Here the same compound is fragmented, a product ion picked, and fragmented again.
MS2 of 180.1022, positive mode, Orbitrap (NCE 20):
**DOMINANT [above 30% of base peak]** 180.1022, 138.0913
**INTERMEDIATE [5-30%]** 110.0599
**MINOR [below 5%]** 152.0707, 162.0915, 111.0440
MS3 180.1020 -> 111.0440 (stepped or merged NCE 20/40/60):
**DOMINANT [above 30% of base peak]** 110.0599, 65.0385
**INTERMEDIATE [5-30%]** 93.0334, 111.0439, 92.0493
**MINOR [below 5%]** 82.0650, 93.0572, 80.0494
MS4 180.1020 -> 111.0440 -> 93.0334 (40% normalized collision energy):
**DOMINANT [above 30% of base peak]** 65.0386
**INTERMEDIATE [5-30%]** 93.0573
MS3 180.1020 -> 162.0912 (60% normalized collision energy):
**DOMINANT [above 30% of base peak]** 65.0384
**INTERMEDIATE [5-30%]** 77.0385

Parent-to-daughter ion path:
C10H14NO2+ -(H2O)-> C10H12NO+
The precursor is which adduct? [M+H]+. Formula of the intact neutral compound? C10H13NO2. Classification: Anilides. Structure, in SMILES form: c1(OCC)ccc(NC(C)=O)cc1. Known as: phenacetin.
